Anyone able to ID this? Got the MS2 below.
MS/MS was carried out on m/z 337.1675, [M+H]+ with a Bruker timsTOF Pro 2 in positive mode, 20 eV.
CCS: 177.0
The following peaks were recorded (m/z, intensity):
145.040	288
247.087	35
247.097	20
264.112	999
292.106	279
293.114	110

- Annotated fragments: 292.106 C17H14N3O2+; 264.112 C16H14N3O+; 145.040 C8H5N2O+
- Which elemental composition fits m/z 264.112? C16H14N3O+
- Identify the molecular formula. C19H20N4O2
- Report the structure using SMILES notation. CN(C)C(=O)C(Cc1ccccc1)NC(=O)c1cccc2cn[nH]c12
